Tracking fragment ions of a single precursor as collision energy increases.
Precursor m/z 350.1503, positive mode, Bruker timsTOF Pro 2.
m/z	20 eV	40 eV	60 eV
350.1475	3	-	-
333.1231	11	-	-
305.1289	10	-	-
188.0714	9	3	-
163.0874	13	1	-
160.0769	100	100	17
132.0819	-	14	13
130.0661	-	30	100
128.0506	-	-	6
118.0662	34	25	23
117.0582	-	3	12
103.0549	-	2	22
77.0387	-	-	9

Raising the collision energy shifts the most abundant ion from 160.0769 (C10H10NO+) to 130.0661 (C9H8N+).
{"adduct": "[M+H]+", "fragments": "333.1231 C20H17N2O3+, 163.0874 C9H11N2O+, 160.0769 C10H10NO+, 132.0819 C9H10N+, 130.0661 C9H8N+, 118.0662 C8H8N+, 117.0582 C8H7N+, 103.0549 C8H7+", "formula": "C20H19N3O3", "smiles": "COc1cccc2[nH]cc(CC(=O)N3c4ccccc4CC3C(N)=O)c12"}
